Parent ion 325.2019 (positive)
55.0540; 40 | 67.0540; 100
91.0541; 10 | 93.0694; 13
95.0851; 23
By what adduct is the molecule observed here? [M+H]+. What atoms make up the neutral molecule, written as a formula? C19H24N4O. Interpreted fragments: 95.0851 C7H11+, 93.0694 C7H9+, 91.0541 C7H7+, 67.0540 C5H7+, 55.0540 C4H7+. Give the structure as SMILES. Cc1cn(-c2ccccc2)nc1NC(=O)N(C)C(C1CC1)C1CC1. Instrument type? Orbitrap ID-X. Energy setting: 60% (normalized).
